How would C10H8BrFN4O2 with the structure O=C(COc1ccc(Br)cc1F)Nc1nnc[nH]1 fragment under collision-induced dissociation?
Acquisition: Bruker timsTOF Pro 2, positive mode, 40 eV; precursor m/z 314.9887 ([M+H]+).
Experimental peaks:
strong (>30%): 84.0430
medium (5-30%): 96.0369 97.0511 124.0324 125.0458 126.0537 202.9505
weak (<5%): 85.0503 108.0430 111.0311
Collision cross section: 165.5
